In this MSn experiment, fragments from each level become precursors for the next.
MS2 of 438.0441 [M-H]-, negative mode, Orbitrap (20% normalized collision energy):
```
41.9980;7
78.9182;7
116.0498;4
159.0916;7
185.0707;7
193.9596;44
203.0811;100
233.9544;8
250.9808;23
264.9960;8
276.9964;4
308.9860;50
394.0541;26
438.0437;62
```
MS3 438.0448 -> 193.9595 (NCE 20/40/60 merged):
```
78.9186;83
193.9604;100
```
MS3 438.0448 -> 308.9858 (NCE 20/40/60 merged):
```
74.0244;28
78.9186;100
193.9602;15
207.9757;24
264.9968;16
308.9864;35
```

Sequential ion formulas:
C21H17BrN3O3- -(C9H7N)-> C12H10BrN2O3-
Formula: C21H18BrN3O3
Smiles: O=C(Cn1ccc2c(Br)cccc21)NC(Cc1c[nH]c2ccccc12)C(=O)O
